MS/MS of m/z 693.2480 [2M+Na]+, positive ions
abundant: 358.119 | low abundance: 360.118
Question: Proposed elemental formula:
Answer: C18H22ClNO3
Question: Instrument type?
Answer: Bruker timsTOF Pro 2
Question: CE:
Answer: 20 eV
Question: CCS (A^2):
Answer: 256.1
